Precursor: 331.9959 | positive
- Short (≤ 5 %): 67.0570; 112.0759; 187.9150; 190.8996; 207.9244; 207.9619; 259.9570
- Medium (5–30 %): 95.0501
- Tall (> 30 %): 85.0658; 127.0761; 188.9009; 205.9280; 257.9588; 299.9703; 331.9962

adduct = [M+H]+
neutral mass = 330.9878
formula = C12H14BrNO3S
rdbe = 6
smiles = COC(=O)CC(NC(=O)c1ccc(Br)s1)C1CC1
instrument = Bruker timsTOF Pro 2
collision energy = 20 eV
ccs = 164.3
